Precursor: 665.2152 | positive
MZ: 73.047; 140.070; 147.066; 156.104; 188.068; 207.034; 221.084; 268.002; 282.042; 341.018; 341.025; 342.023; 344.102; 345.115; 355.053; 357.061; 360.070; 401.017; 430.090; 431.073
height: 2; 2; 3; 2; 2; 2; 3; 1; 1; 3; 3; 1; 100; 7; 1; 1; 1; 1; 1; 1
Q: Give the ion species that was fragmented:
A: [2M+Na]+
Q: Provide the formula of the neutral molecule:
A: C15H16FN3O4
Q: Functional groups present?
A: amide; alcohol; benzene ring; pyrrolidine; pyrazole; aryl fluoride
Q: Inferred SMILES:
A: O=C(c1nn(-c2cccc(F)c2)cc1O)N1CC(O)CC1CO
Q: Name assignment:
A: 1-(3-fluorophenyl)-3-[(2S,4R)-4-hydroxy-2-(hydroxymethyl)pyrrolidine-1-carbonyl]-1H-pyrazol-4-ol
Q: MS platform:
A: Bruker timsTOF Pro 2
Q: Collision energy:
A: 20/40/60 eV combined
Q: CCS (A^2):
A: 241.6
